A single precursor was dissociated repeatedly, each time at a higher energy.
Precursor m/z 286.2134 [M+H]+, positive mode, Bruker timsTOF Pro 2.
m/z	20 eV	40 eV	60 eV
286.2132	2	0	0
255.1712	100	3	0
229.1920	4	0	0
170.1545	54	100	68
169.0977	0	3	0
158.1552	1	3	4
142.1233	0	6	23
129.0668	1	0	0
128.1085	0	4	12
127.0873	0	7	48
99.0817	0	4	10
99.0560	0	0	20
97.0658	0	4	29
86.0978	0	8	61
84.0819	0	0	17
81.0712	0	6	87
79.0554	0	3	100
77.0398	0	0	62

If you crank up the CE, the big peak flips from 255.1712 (C13H23N2O3+) to 79.0554 (C6H7+).
fragments: 255.1712 C13H23N2O3+; 170.1545 C10H20NO+; 142.1233 C8H16NO+; 128.1085 C7H14NO+; 127.0873 C6H11N2O+; 99.0817 C6H11O+; 99.0560 C4H7N2O+; 97.0658 C6H9O+
formula: C14H27N3O3
smiles: CCCN(CCC(=O)NC(=O)NC)CC1CCCCO1
